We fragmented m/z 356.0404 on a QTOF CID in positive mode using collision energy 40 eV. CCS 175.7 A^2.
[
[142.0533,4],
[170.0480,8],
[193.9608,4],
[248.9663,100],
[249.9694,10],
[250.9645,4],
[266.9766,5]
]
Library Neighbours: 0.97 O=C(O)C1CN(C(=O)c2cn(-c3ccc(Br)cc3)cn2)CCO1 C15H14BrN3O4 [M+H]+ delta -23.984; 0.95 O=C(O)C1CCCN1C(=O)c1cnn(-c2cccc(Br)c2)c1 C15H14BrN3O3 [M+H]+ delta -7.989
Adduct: [M+H]+
Formula: C17H14BrN3O
Rdbe: 12
Groups: amide, benzene ring, imidazole, aryl bromide
Smiles: CN(C(=O)c1cn(-c2ccc(Br)cc2)cn1)c1ccccc1
